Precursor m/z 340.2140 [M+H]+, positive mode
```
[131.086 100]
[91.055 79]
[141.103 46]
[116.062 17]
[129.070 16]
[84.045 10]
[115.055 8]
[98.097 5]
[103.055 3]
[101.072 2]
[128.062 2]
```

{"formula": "C19H25N5O", "rdbe": "10", "smiles": "CC(Cn1cncn1)NC(=O)N(C1CC1)C1CCCc2ccccc21", "instrument": "Bruker timsTOF Pro 2", "collision_energy": "60 eV", "ccs": "174.8"}
